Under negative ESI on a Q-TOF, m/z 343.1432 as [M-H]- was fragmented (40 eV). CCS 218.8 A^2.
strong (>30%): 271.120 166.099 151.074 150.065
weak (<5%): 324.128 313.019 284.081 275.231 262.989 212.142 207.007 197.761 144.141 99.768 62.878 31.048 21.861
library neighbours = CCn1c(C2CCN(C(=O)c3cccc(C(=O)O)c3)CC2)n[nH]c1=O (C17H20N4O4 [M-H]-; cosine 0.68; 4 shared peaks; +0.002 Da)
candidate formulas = C15H25FN4S2 (0.0 ppm), C17H20N4O4 (+5.9 ppm), C12H20F4N4O3 (+9.7 ppm); 63 CHNOPSFCl formulas within 10 ppm
formula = C17H20N4O4
fragments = 166.099 C8H12N3O-
smiles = CCn1c(C2CCN(C(=O)c3ccc(C(=O)O)cc3)CC2)n[nH]c1=O
